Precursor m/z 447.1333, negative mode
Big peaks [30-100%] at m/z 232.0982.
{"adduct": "[M+HCOO]-", "neutral_mass": "402.1346", "formula": "C21H23ClN2O4", "precursor_ion": "C22H24ClN2O6-", "fragments": "232.0982 C13H14NO3-", "smiles": "COc1ccc(CCNC(=O)C2CC(=O)N(c3cc(Cl)ccc3OC)C2)cc1", "instrument": "Bruker timsTOF Pro 2", "collision_energy": "20 eV", "ccs": "204.7"}
